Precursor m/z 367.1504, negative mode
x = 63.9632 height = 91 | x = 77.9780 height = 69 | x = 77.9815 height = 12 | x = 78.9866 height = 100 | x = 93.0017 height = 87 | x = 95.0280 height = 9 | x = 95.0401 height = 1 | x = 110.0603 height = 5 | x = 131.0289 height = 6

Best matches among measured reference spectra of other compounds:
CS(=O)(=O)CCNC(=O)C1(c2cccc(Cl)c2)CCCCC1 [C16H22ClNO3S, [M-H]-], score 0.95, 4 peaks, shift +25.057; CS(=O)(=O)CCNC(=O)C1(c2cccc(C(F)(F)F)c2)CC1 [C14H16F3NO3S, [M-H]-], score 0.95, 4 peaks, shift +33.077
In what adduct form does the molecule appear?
[M-H]-
Which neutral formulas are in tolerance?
C18H25FN2O3S (+1.9 ppm), C18H25F5S (-5.5 ppm), C10H22ClFN10O2 (-6.2 ppm); 82 CHNOPSFCl formulas within 10 ppm
Molecular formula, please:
C18H25FN2O3S
Molecular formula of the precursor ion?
C18H24FN2O3S-
Substructure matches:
sulfone; urea; benzene ring; pyrrolidine; aryl fluoride
Chemical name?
N-(1,1-dioxo-1lambda6-thian-3-yl)-2-[(4-fluorophenyl)methyl]-2-methylpyrrolidine-1-carboxamide
Tentative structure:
CC1(Cc2ccc(F)cc2)CCCN1C(=O)NC1CCCS(=O)(=O)C1
Which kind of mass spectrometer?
Bruker timsTOF Pro 2
Which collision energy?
60 eV
CCS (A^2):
187.8
